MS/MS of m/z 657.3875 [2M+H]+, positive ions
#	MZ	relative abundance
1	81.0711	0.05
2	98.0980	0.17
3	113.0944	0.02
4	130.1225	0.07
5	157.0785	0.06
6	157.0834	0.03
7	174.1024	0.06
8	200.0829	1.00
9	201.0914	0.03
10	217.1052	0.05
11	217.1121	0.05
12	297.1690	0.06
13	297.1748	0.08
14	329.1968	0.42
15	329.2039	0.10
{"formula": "C18H24N4O2", "fragments": "329.1968 C18H25N4O2+, 200.0829 C11H10N3O+, 174.1024 C10H12N3+, 130.1225 C7H16NO+, 98.0980 C6H12N+", "smiles": "c1(-n2ccnc2)cccc(CNC(=O)NC2CCCCC2OC)c1", "instrument": "Bruker timsTOF Pro 2", "collision_energy": "60 eV", "ccs": "252.2"}
